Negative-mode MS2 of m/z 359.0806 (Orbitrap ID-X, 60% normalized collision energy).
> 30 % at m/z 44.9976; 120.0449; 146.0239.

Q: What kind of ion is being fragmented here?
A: [M+Cl]-
Q: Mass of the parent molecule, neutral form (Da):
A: 324.1110
Q: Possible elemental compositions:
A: C18H16N2O4 (+0.6 ppm), C18H22ClFS (-0.9 ppm), C12H17N6O3P (+3.8 ppm), C16H21O5P (-4.5 ppm); 29 CHNOPSFCl formulas within 5 ppm
Q: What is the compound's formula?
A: C18H16N2O4
Q: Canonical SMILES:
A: O=C1c2ccccc2C(O)N1CCN1C(=O)c2ccccc2C1O
